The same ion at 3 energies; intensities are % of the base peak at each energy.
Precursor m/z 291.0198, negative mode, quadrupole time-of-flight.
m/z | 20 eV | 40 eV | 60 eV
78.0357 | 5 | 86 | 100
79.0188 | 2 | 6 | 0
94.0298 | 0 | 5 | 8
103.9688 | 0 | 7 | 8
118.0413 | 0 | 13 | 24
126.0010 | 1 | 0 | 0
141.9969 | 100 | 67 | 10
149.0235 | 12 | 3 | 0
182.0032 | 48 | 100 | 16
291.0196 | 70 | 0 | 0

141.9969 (C5H4NO2S-) dominates at low energy and 78.0357 (C5H4N-) at high energy.
Adduct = [M-H]-
Formula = C11H8N4O4S
Smiles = O=S(=O)(Nc1nnc(-c2ccco2)o1)c1cccnc1
